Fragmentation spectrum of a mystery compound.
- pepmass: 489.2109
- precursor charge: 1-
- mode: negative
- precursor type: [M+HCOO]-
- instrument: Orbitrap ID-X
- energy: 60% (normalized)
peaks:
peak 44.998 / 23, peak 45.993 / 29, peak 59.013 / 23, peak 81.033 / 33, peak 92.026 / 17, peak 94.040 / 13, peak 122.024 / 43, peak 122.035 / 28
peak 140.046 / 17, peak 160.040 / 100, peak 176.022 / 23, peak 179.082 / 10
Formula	C21H28N6O5
Smiles	CCC(NC(=O)Nc1cnn(CC(=O)N2CC(C)OC(C)C2)c1)c1cccc([N+](=O)[O-])c1
